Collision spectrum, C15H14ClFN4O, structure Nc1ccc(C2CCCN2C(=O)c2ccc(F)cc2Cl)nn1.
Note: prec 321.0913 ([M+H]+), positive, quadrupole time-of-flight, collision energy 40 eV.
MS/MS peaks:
Strong:
133.0646 148.0878 156.9860 [C7H3ClFO+]
Medium:
121.0771 131.0616 146.0722
Weak:
104.0502 128.9915 [C6H3ClF+]
CCS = 168.8
